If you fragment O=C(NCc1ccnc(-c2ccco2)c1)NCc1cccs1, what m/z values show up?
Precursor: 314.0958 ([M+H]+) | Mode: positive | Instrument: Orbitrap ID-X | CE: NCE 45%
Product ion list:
TALL (over 30%): 201.0660 [C11H9N2O2+] | MEDIUM (5 to 30%): 97.0105 [C5H5S+]	173.0711 [C10H9N2O+] | SHORT (up to 5%): 117.0572 [C8H7N+]	175.0866 [C10H11N2O+]	217.0849 [C11H11N3O2+]
